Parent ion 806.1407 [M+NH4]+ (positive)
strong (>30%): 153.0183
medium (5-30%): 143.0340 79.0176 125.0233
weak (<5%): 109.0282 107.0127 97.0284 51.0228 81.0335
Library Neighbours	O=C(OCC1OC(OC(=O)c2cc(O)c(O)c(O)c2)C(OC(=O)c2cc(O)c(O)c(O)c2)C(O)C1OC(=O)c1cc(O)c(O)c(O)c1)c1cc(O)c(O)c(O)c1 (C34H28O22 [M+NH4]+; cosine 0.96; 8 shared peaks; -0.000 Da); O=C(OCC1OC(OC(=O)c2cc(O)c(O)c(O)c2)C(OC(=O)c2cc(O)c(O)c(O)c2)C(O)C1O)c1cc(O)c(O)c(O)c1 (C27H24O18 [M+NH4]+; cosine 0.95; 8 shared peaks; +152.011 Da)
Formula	C34H28O22
Fragments	153.0183 C7H5O4+, 143.0340 C6H7O4+, 79.0176 C5H3O+
Groups	ester, phenol, alcohol, benzene ring
Smiles	O=C(OCC1OC(OC(=O)c2cc(O)c(O)c(O)c2)C(O)C(OC(=O)c2cc(O)c(O)c(O)c2)C1OC(=O)c1cc(O)c(O)c(O)c1)c1cc(O)c(O)c(O)c1
Name	1,3,4,6-Tetragalloylglucose
Reported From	Euphorbia helioscopia, Euphorbia watanabei, Euphorbia maculata, Euphorbia lunulata and others
Instrument	Orbitrap ID-X
Collision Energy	NCE 60
